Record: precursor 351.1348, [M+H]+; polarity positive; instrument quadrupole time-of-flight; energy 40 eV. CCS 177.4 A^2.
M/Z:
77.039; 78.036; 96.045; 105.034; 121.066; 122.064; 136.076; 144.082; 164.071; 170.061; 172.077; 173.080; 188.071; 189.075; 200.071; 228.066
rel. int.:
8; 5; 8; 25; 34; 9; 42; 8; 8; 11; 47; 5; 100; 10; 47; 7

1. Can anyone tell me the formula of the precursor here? C20H19N2O4+
2. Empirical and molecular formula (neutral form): C20H18N2O4
3. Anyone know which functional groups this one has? amide, methoxy, benzene ring, pyridine
4. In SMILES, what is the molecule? COc1ccc(NC(=O)COc2cccc(Oc3ccccn3)c2)cc1
5. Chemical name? N-(4-methoxyphenyl)-2-[3-(pyridin-2-yloxy)phenoxy]acetamide
